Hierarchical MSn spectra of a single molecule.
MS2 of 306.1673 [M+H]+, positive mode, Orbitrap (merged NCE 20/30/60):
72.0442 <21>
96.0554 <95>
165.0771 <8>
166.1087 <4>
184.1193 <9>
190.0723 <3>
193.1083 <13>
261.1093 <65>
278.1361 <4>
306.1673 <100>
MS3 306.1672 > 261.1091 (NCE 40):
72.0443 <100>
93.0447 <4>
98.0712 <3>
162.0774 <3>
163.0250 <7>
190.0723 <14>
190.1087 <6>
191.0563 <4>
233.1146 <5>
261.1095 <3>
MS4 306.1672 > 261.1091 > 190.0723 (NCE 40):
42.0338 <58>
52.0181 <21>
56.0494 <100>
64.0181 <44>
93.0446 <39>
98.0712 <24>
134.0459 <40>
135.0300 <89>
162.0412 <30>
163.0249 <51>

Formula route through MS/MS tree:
C13H20N7O2+ -(C2H7N)-> C11H13N6O2+ -(C3H5NO)-> C8H8N5O+
1. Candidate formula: C13H19N7O2
2. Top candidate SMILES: c1(OCC)ccc(Oc2nc(N(C)C)nc(N(C)C)n2)nn1
